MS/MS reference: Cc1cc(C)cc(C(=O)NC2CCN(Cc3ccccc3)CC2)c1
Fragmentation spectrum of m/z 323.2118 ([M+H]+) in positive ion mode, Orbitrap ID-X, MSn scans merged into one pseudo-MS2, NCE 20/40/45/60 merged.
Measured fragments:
323.211	100
91.054	91
133.065	54
65.038	28
174.128	24
79.054	20
105.070	18
95.049	18
123.080	17
103.054	10
77.038	7
51.023	5
82.065	5
105.045	5
216.138	4
53.039	3
63.023	3
